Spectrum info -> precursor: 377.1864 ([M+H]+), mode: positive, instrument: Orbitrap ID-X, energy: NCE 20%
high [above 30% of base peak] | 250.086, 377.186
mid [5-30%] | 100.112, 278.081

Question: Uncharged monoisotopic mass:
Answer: 376.1787
Question: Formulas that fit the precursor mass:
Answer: C16H29F4O3P (+0.2 ppm), C15H26ClFN6O2 (+0.4 ppm), C23H24N2O3 (+1.1 ppm), C20H31ClF2S (-3.1 ppm), C14H31Cl2FN4O2 (-4.5 ppm); 38 CHNOPSFCl formulas within 5 ppm
Question: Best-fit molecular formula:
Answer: C23H24N2O3
Question: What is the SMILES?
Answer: O=C(NC1CCCCC1)C(Cc1ccccc1)N1C(=O)c2ccccc2C1=O
Question: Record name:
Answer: N-cyclohexyl-2-(1,3-dioxo-1,3-dihydro-2H-isoindol-2-yl)-3-phenylpropanamide
